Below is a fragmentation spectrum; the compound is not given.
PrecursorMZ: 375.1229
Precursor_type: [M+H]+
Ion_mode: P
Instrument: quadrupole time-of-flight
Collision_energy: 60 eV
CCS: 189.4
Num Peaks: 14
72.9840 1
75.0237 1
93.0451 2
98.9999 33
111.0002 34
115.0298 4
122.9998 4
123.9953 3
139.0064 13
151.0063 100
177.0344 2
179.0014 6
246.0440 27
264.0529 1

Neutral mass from [M+H]+: 375.1229 - 1.0073 = 374.1156 Da.
Q: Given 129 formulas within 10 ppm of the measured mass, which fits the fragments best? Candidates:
C14H20FN4O5P +0.2 ppm, 88%
C10H19N10O2PS +1.5 ppm, 100%
C13H16F2N6O5 +1.6 ppm, 98%
C18H19ClN4O3 +2.8 ppm, 100%
C13H24F2N2O4S2 +2.9 ppm, 93%
Candidate C18H19ClN4O3 preferred (+2.8 ppm, RDBE 11); candidates such as C10H19N10O2PS achieve the same coverage only with more heteroatom kinds.
Identify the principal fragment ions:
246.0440 C12H9ClN3O+, loss of C6H11NO2
111.0002 C6H4Cl+, loss of C12H16N4O3
What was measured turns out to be CC1(C(=O)O)CCN(C(=O)c2nc(C3CC3)n(-c3ccccc3Cl)n2)C1, i.e. C18H19ClN4O3.
